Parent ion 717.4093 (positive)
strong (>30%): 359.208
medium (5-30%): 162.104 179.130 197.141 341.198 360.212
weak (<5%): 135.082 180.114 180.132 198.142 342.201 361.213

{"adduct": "[2M+H]+", "formula": "C19H26N4O3", "precursor_ion": "C38H53N8O6+", "smiles": "c1(CC(=O)NCC2CC(c3nncn3C)CC2O)cc(C)ccc1OC", "instrument": "Bruker timsTOF Pro 2", "collision_energy": "stepped 20/40/60 eV", "ccs": "255.6"}
